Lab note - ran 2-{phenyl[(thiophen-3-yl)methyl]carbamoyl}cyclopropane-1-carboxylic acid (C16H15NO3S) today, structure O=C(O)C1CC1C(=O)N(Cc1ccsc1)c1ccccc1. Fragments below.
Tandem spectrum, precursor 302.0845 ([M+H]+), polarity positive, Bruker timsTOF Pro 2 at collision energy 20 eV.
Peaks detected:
97.0113 <100%> 106.0658 <31%>
113.0240 <3%> 146.0603 <3%>
200.0717 <3%> 218.0818 <8%>
302.0852 <7%>
